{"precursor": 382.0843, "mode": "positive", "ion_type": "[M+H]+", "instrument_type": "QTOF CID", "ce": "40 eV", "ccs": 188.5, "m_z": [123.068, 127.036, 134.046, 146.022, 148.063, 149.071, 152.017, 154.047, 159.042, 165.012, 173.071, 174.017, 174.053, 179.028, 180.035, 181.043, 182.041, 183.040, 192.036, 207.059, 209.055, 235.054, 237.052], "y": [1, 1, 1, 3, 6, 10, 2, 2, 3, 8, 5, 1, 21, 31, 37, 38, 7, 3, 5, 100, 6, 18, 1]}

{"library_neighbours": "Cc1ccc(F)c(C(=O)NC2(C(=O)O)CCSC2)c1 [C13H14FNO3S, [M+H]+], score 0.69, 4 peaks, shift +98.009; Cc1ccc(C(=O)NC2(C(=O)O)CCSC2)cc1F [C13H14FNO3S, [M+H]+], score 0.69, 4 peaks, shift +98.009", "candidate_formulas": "C17H14F3N3O2S (+3.0 ppm), C16H20N3O2PS2 (+9.4 ppm), C15H8FN9O3 (+9.5 ppm); 158 CHNOPSFCl formulas within 10 ppm", "formula": "C17H14F3N3O2S", "smiles": "c1(F)c(NC(=O)C(C)Sc2nc3ccc(OC)cc3[nH]2)ccc(F)c1F"}
